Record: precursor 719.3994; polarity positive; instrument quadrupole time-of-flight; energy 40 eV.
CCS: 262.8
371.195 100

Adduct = [2M+Na]+
Formula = C19H28N2O4
Fragments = 371.195 C19H28N2NaO4+
